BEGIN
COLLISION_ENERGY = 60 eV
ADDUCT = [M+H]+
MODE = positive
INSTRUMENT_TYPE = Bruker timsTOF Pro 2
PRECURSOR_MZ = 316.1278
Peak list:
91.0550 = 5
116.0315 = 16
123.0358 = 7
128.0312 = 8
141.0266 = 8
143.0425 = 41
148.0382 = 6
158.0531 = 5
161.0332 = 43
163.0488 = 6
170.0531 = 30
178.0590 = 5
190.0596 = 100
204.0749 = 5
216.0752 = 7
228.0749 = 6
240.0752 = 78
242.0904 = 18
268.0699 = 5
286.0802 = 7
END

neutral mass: 315.1195
precursor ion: C14H17F3N3O2+
fragments: 242.0904 C11H11F3N3+; 240.0752 C11H9F3N3+; 216.0752 C9H9F3N3+; 190.0596 C7H7F3N3+; 161.0332 C6H4F3N2+
formula: C14H16F3N3O2
rdbe: 7
groups: lactone; piperidine; pyrimidine; trifluoromethyl
smiles: Cc1cc(C(F)(F)F)nc(N2CCC3(CCOC3=O)CC2)n1
name: 8-[4-methyl-6-(trifluoromethyl)pyrimidin-2-yl]-2-oxa-8-azaspiro[4.5]decan-1-one
